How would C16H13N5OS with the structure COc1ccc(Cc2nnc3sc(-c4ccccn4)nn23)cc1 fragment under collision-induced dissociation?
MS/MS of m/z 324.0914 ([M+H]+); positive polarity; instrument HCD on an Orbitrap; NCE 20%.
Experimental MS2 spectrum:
HIGH (>30%) at m/z 324.0915 [C16H14N5OS+].
MID (5-30%) at m/z 216.0340 [C9H6N5S+].
LOW (<5%) at m/z 83.9902.
